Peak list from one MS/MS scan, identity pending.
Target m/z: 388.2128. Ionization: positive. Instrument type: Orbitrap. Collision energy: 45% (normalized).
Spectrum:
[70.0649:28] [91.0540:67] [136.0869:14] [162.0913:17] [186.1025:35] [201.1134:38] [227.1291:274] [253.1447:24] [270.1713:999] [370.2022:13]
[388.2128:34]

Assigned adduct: [M+H]+. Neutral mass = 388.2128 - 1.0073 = 387.2055 Da.
A 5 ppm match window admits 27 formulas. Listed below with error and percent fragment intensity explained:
C19H30FNO6 -0.5 ppm, 94%
C23H25N5O -1.0 ppm, 100%
C17H30ClF4N3 -2.4 ppm, 91%
C20H34FNOS2 -2.7 ppm, 94%
C20H26FN5O2 -4.0 ppm, 100%
Parsimony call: C23H25N5O (-1.0 ppm, RDBE 14) beats C20H26FN5O2, which covers the fragments equally but needs more heteroatom kinds.
Annotated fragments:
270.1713 C15H20N5+, loss of C8H6O
227.1291 C13H15N4+, loss of C10H11NO
201.1134 C11H13N4+, loss of C12H13NO
186.1025 C11H12N3+, loss of C12H14N2O
91.0540 C7H7+, loss of C16H19N5O; benzyl/tropylium
Q: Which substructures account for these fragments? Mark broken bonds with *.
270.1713 *N1CCN(c2ccc(Nc3ccc(C)cc3)nn2)CC1
201.1134 *N(*)c1ccc(Nc2ccc(C)cc2)nn1
186.1025 *c1ccc(Nc2ccc(C)cc2)nn1
We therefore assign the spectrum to Cc1ccc(Nc2ccc(N3CCN(C(=O)Cc4ccccc4)CC3)nn2)cc1, a compound of formula C23H25N5O.
